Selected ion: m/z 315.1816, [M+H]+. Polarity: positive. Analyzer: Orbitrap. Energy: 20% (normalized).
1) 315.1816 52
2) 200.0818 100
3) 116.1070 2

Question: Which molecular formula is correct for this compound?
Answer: C17H22N4O2
Question: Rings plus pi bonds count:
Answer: 9
Question: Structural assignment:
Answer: Cn1ccnc1-c1cccc(NC(=O)N2CCCC(CO)C2)c1
